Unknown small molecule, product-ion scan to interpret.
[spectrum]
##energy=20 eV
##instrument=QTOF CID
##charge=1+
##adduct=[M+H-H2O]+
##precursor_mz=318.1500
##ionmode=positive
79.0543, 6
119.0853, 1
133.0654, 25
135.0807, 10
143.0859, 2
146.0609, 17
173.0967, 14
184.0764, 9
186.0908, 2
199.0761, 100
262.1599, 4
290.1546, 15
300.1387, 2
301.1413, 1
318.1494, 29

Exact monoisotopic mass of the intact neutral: 335.1521. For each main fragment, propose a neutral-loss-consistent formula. 199.0761 C13H11O2+; 146.0609 C9H8NO+; 133.0654 C9H9O+. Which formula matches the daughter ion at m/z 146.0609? C9H8NO+. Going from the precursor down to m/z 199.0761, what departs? C8H9N. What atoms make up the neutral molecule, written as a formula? C21H21NO3. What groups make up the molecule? amide, alcohol, benzene ring, furan. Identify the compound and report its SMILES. c1(NC(=O)c2ccc(-c3ccc(CC)cc3)o2)cc(CO)ccc1C.
